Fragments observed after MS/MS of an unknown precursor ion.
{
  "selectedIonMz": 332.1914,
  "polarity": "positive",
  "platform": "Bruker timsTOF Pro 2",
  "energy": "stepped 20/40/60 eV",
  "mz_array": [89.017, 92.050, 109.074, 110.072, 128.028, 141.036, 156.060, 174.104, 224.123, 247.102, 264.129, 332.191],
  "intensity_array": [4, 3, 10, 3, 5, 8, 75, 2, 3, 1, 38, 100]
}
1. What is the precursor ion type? [M+H]+
2. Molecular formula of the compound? C17H25N5S
3. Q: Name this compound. N-{3-[4-cyclopentyl-5-(methylsulfanyl)-4H-1,2,4-triazol-3-yl]propyl}-4-methylpyridin-2-amine
4. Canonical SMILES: CSc1nnc(CCCNc2cc(C)ccn2)n1C1CCCC1
